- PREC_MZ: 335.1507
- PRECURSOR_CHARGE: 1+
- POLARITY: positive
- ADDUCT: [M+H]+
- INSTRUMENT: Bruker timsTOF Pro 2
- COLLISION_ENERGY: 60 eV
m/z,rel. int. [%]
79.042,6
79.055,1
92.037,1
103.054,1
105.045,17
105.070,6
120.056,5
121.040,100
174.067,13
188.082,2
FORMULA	C19H18N4O2
GROUPS	lactam; benzene ring; pyridine
SMILES	Cc1ccc(CN2CC(c3nc(-c4ccncc4)no3)CC2=O)cc1
